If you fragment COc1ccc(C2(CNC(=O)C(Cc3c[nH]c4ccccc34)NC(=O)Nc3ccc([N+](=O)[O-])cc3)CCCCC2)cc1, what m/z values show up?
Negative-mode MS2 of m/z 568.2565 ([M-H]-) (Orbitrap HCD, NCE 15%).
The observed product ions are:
137.035: 11, 301.154: 7, 430.212: 100
